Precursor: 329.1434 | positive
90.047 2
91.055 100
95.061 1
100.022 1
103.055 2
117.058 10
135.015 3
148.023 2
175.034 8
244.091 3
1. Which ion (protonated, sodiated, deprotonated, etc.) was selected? [M+H]+
2. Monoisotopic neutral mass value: 328.1358
3. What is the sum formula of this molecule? C17H20N4OS
4. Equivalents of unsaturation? 10
5. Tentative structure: O=C(NC1CC1)C1CCCN1c1nnc(Cc2ccccc2)s1
6. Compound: 1-(5-benzyl-1,3,4-thiadiazol-2-yl)-N-cyclopropylpyrrolidine-2-carboxamide
7. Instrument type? Bruker timsTOF Pro 2
8. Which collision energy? 60 eV
9. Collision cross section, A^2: 182.2
